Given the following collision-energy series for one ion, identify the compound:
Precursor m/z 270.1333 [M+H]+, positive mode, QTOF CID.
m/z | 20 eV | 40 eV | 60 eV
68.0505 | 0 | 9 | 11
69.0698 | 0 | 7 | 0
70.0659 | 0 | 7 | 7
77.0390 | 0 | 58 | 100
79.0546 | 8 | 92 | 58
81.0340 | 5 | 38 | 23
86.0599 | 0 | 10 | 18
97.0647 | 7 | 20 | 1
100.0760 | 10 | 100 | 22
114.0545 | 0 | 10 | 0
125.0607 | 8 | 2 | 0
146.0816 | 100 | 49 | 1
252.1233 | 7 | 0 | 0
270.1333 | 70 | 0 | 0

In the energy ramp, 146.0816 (C6H12NO3+) starts as the base peak and 77.0390 (C6H5+) ends as it.
fragments	146.0816 C6H12NO3+, 100.0760 C5H10NO+, 97.0647 C6H9O+, 86.0599 C4H8NO+, 81.0340 C5H5O+, 79.0546 C6H7+, 77.0390 C6H5+, 68.0505 C4H6N+
formula	C13H19NO5
smiles	C1CC2CC(C(=O)N3CCC(OC)(C(=O)O)C3)C1O2
name	3-methoxy-1-{7-oxabicyclo[2.2.1]heptane-2-carbonyl}pyrrolidine-3-carboxylic acid
